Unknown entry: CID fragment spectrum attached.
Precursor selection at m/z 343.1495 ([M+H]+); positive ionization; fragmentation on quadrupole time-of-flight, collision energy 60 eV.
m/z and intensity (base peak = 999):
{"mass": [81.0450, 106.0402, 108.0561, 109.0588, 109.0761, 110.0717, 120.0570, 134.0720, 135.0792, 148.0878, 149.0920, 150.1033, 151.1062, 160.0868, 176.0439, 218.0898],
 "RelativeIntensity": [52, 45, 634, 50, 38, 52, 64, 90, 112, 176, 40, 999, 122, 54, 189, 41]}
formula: C14H17F3N6O
smiles: FC(F)(F)Cn1ccc(NC2CCCN(c3ccn(C)n3)C2=O)n1
